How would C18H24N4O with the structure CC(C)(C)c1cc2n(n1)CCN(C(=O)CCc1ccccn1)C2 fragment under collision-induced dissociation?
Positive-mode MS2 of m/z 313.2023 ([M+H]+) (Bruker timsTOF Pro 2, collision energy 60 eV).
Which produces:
ABUNDANT [30-100%]: m/z 106.0658
LESS ABUNDANT [5-30%]: m/z 78.0340; 134.0609
LOW ABUNDANCE [0-5%]: m/z 77.0385; 79.0546
